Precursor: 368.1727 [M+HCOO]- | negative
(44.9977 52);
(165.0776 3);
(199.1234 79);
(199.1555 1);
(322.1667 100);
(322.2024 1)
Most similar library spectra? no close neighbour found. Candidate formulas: C18H21N5O (-0.4 ppm), C18H29NS2 (+1.1 ppm), C10H23ClFN9 (-1.2 ppm), C15H27F2NO2S (+4.5 ppm); 11 CHNOPSFCl formulas within 5 ppm. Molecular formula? C18H21N5O. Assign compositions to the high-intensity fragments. 322.1667 C18H20N5O-, 199.1234 C13H15N2-, 165.0776 C7H9N4O-. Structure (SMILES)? CC1=Nc2ccccc2C12CCN(C(=O)Nc1cnn(C)c1)CC2. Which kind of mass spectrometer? Orbitrap ID-X. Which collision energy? 20% (normalized).
